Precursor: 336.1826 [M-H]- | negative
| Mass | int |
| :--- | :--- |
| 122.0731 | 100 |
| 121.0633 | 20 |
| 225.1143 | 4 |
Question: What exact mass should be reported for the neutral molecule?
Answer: 337.1903
Question: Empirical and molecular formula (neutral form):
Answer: C19H23N5O
Question: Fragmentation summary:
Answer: 225.1143 C13H13N4-; 122.0731 C6H8N3-
Question: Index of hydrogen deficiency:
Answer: 11
Question: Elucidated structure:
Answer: O=C(NC1CC1)C(c1ccccc1)N1CCn2c(nnc2C2CC2)C1
Question: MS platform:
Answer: Bruker timsTOF Pro 2
Question: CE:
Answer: 60 eV
Question: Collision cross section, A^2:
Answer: 190.3
